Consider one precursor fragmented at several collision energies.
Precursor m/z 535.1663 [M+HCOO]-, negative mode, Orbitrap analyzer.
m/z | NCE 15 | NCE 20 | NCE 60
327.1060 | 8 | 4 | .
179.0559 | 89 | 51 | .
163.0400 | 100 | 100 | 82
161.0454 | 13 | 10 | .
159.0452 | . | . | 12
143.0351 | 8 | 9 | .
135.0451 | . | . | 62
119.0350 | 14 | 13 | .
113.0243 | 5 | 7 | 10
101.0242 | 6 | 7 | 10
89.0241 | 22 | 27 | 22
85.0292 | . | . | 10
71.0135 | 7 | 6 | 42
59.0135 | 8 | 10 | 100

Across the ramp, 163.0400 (C9H7O3-) is the base peak at the low end and 59.0135 (C2H3O2-) at the high end.
Fragment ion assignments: 179.0559 C6H11O6-; 163.0400 C9H7O3-; 161.0454 C6H9O5-; 159.0452 C10H7O2-; 135.0451 C8H7O2-; 119.0350 C4H7O4-; 101.0242 C4H5O3-; 89.0241 C3H5O3-
Give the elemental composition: C21H30O13
Name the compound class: Prenol lipids / Terpene glycosides
Compound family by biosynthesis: Terpenoids > Monoterpenoids > Iridoids monoterpenoids
Structure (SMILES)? CC1=CC(=O)C2(OC3OC(C)C(O)C(O)C3O)C=COC(OC3OC(CO)C(O)C(O)C3O)C12
Record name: Teucardoside
The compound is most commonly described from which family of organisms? Lamiaceae
